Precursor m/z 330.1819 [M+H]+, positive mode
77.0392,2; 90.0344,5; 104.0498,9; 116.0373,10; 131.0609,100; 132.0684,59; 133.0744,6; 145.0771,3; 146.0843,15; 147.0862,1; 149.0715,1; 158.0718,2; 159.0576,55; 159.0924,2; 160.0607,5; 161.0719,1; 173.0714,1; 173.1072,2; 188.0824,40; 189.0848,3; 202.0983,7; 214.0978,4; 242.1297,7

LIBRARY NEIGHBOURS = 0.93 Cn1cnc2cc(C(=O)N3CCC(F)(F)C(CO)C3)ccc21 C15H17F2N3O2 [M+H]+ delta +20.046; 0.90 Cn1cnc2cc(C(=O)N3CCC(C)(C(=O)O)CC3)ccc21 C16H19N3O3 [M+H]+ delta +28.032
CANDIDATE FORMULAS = C15H24FN3O4 (-1.4 ppm), C18H23N3O3 (+2.1 ppm), C12H24N7O2P (+5.2 ppm), C11H20FN9O2 (+6.8 ppm), C11H28FN5OS2 (+8.2 ppm); 35 CHNOPSFCl formulas within 10 ppm
FORMULA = C18H23N3O3
FRAGMENTS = 188.0824 C10H10N3O+, 159.0576 C9H7N2O+, 132.0684 C8H8N2+, 131.0609 C8H7N2+, 116.0373 C7H4N2+
GROUPS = carboxylic acid; amide; benzene ring; piperidine; imidazole
NAME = 2-methyl-2-[1-(1-methyl-1H-1,3-benzodiazole-5-carbonyl)piperidin-3-yl]propanoic acid
SMILES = Cn1cnc2cc(C(=O)N3CCCC(C(C)(C)C(=O)O)C3)ccc21
INSTRUMENT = Bruker timsTOF Pro 2
COLLISION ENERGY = 60 eV
CCS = 179.2
